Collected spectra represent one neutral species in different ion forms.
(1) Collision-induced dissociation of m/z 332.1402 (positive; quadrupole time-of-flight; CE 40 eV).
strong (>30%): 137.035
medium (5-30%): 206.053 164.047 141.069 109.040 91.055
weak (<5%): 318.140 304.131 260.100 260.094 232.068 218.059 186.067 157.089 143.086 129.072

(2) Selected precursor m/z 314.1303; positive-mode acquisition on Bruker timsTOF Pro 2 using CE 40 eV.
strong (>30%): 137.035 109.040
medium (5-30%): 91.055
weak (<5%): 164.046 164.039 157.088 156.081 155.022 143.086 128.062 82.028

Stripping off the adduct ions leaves 331.1329 from 332.1402 as [M+H]+; 331.1336 from 314.1303 as [M+H-H2O]+.
FORMULA	C17H18FN3O3
FRAGMENTS	from the [M+H]+ precursor, 141.069 C11H9+; 137.035 C6H5N2O2+
SMILES	Cn1ncc(C(=O)O)c1C(=O)N1CC(F)C(Cc2ccccc2)C1
